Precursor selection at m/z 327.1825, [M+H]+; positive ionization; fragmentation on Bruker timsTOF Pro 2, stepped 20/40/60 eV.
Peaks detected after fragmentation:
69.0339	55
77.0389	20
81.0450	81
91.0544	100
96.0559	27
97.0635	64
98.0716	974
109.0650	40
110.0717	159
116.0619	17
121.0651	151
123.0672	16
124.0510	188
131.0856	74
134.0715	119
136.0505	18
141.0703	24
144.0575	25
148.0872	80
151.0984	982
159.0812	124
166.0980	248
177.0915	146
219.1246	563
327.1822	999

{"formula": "C18H22N4O2", "groups": "amide, nitrile, benzene ring, pyrazole", "smiles": "Cc1cc(NC(=O)CCCOc2ccccc2C)n(CCC#N)n1", "name": "N-[1-(2-cyanoethyl)-3-methyl-1H-pyrazol-5-yl]-4-(2-methylphenoxy)butanamide"}
